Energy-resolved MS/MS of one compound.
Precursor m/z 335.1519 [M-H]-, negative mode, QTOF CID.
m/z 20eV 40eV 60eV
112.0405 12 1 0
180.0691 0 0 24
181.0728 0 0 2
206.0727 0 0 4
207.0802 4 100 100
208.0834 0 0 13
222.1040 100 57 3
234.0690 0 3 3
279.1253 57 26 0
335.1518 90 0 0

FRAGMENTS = 279.1253 C16H15N4O-; 222.1040 C14H12N3-; 112.0405 C5H6NO2-
FORMULA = C19H20N4O2
SMILES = CCC(=O)NCC(=O)Nc1ccc(-c2nc3ccccc3n2C)cc1
